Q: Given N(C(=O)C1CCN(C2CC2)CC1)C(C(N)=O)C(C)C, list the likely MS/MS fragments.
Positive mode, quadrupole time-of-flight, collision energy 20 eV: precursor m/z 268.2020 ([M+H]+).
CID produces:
strong (over 30%)	152.108 268.202
medium (5 to 30%)	223.181 251.176
weak (up to 5%)	124.113
CCS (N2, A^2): 164.7
